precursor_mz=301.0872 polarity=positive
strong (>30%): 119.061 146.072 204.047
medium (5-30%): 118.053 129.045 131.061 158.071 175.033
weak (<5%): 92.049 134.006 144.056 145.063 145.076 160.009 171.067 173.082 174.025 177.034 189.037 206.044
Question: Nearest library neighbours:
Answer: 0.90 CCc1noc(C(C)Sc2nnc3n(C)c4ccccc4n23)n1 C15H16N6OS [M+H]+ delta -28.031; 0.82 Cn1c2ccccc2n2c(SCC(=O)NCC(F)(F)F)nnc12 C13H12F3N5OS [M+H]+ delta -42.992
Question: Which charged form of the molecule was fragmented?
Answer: [M+H]+
Question: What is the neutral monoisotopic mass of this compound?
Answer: 300.0793
Question: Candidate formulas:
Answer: C7H11F3N6O4 (+1.8 ppm), C10H13FN6O2S (-1.8 ppm), C13H12N6OS (+2.0 ppm); 55 CHNOPSFCl formulas within 10 ppm
Question: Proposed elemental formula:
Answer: C13H12N6OS
Question: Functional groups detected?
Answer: thioether, benzene ring, imidazole
Question: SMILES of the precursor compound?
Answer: Cc1noc(CSc2nnc3n(C)c4ccccc4n23)n1
Question: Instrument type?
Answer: Bruker timsTOF Pro 2
Question: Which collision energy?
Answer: 40 eV
Question: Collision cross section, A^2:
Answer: 164.6
